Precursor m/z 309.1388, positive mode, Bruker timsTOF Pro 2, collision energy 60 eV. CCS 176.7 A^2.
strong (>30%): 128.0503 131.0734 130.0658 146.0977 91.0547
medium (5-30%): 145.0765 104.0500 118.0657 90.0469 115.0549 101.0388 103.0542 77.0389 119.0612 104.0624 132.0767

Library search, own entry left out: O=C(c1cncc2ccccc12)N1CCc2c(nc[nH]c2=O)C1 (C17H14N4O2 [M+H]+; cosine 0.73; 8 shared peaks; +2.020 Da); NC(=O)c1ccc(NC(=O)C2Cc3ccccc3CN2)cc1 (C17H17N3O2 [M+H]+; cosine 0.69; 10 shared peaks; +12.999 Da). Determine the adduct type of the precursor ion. [M+H]+. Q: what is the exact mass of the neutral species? 308.1307. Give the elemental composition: C14H20N4O2S. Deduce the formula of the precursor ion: C14H21N4O2S+. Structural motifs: sulfone; benzene ring. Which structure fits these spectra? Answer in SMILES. CCS(=O)(=O)CCn1nnc(-c2ccc(C(C)C)cc2)n1.
